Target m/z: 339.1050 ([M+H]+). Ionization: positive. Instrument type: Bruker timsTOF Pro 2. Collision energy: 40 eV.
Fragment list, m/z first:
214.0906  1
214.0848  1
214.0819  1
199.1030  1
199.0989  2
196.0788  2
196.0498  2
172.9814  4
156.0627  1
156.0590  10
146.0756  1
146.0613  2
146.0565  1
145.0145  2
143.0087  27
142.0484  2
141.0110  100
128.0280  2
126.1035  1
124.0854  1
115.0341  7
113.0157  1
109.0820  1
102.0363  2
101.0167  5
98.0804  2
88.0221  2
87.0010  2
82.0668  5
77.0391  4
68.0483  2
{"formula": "C15H19ClN4OS", "smiles": "Cc1nsc(N2CCCN(Cc3cc(O)cc(Cl)c3)CC2)n1"}
